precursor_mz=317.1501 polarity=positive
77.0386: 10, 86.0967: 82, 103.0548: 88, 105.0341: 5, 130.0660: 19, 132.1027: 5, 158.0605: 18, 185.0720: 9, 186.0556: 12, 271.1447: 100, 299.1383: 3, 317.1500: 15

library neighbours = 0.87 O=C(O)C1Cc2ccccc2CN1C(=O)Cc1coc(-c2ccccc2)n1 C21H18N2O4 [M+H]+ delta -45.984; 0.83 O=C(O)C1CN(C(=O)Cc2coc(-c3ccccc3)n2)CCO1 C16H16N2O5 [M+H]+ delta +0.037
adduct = [M+H]+
neutral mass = 316.1423
candidate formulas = C8H22FN6O4P (+1.3 ppm), C17H20N2O4 (+1.6 ppm), C15H25O5P (-3.6 ppm); 46 CHNOPSFCl formulas within 10 ppm
formula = C17H20N2O4
smiles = CCCC(C)(NC(=O)Cc1coc(-c2ccccc2)n1)C(=O)O
name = 2-methyl-2-[2-(2-phenyl-1,3-oxazol-4-yl)acetamido]pentanoic acid
instrument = Bruker timsTOF Pro 2
collision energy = stepped 20/40/60 eV
ccs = 177.9
